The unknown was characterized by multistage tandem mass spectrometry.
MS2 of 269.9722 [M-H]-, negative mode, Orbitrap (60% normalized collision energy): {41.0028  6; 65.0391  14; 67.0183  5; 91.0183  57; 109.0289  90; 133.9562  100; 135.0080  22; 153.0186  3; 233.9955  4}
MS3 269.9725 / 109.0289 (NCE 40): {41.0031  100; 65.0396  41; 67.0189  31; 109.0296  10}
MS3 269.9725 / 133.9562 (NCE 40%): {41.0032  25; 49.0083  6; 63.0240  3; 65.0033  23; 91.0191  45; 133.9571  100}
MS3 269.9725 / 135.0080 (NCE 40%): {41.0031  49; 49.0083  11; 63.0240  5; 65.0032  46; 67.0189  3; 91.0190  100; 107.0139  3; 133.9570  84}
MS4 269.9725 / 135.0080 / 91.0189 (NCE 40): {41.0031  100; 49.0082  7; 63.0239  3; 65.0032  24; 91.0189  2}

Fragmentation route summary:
C11H6Cl2NO3-, minus C5HCl2NO gives C6H5O2-
C11H6Cl2NO3-, minus C7H4O3 gives C4H2Cl2N-
C11H6Cl2NO3-, minus C4H3Cl2N gives C7H3O3-, minus CO2 gives C6H3O-
1. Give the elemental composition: C11H7Cl2NO3
2. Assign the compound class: Organic oxygen compounds / Organooxygen compounds
3. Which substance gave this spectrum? Pyoluteorin
4. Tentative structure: O=C(c1cc(Cl)c(Cl)[nH]1)c1c(O)cccc1O
